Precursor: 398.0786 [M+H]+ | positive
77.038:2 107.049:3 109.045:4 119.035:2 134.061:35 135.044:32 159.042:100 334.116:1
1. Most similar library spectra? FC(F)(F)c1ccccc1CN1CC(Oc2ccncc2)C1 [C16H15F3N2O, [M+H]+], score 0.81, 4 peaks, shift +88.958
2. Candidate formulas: C17H14F3N3O3S (+1.3 ppm), C21H12N5O2P (-3.9 ppm), C16H17Cl2F4N3 (-5.6 ppm), C12H12ClF4N7O2 (+9.1 ppm); 195 CHNOPSFCl formulas within 10 ppm
3. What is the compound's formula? C17H14F3N3O3S
4. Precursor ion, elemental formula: C17H15F3N3O3S+
5. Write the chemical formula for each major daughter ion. 159.042 C8H6F3+; 109.045 C7H6F+
6. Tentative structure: c1cc(OC)ccc1-c1nc(S(=O)(=O)Cc2ccc(C(F)(F)F)cc2)n[nH]1
7. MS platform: Bruker timsTOF Pro 2
8. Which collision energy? 40 eV
9. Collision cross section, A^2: 184.1
